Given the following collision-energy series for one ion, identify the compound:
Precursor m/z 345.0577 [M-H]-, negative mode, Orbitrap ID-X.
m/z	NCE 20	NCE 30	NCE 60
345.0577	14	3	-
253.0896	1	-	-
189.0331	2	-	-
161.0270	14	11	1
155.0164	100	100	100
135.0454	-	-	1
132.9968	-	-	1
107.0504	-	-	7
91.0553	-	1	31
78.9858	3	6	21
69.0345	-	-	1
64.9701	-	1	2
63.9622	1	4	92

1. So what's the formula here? C13H18N2O5S2
2. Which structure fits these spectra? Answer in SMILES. Cc1ccc(S(=O)(=O)NNC(=O)CC2CCS(=O)(=O)C2)cc1
